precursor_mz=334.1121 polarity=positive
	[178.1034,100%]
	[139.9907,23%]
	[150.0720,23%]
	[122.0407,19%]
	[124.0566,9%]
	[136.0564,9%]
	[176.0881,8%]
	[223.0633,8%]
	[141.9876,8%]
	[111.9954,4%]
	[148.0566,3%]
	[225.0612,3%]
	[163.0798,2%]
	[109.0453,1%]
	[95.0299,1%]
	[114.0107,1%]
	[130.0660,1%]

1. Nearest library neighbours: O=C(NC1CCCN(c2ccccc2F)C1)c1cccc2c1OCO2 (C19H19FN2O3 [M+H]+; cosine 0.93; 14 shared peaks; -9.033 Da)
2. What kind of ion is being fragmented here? [M+H]+
3. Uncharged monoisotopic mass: 333.1044
4. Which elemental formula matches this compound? C17H17ClFN3O
5. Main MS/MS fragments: 178.1034 C11H13FN+, 150.0720 C9H9FN+, 139.9907 C6H3ClNO+, 124.0566 C7H7FN+, 122.0407 C7H5FN+
6. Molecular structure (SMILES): O=C(NC1CCCN(c2ccccc2F)C1)c1ccncc1Cl
7. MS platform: Bruker timsTOF Pro 2
8. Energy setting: 40 eV
9. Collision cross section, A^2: 180.6
